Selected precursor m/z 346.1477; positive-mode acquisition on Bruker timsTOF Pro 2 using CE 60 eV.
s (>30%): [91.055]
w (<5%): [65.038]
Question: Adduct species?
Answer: [M+H]+
Question: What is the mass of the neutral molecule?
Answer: 345.1399
Question: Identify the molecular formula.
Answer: C19H23NO3S
Question: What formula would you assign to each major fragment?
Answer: 91.055 C7H7+
Question: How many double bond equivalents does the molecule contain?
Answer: 9
Question: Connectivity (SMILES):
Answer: N(CCS(=O)(=O)Cc1ccccc1)C(=O)C(CC)c1ccccc1
